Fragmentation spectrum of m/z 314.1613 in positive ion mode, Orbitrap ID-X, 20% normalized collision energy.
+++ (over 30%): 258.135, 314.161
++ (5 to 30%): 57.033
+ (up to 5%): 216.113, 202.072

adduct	[M+H]+
formula	C16H19N5O2
precursor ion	C16H20N5O2+
groups	amide, benzene ring, imidazole
smiles	CCC(=O)Nc1nonc1-c1nc2ccccc2n1CC(C)C
